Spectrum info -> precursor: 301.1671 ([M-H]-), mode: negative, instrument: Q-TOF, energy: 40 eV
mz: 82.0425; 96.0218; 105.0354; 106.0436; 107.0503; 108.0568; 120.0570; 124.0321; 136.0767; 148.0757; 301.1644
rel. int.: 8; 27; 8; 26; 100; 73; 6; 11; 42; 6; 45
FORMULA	C16H22N4O2
SMILES	COc1ccc(C)cc1CNCC1CCOC1c1ncn[nH]1
